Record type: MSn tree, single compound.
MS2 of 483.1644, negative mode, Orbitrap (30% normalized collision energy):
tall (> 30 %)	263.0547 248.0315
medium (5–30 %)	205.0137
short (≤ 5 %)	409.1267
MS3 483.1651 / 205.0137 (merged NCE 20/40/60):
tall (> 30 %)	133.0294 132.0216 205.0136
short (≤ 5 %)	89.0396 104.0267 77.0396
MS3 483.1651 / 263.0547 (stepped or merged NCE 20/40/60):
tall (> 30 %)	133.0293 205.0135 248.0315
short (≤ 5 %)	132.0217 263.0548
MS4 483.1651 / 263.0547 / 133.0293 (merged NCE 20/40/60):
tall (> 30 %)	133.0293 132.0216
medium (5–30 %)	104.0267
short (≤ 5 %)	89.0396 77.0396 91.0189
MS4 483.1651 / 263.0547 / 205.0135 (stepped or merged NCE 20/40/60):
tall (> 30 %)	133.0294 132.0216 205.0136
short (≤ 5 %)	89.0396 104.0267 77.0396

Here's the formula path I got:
C26H27O9-, minus C13H16O3 gives C13H11O6-, minus C5H6O4 gives C8H5O2-
C26H27O9-, minus C13H16O3 gives C13H11O6-, minus C3H6O gives C10H5O5-
Q: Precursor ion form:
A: [M+HCOO]-
Q: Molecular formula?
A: C25H26O7
Q: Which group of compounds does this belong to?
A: Fatty acid esters
Q: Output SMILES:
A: COC(=O)C1(Cc2ccc(O)c(CC=C(C)C)c2)OC(=O)C(OC)=C1c1ccc(O)cc1
Q: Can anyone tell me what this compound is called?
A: 2-O-methylbutyrolactone I
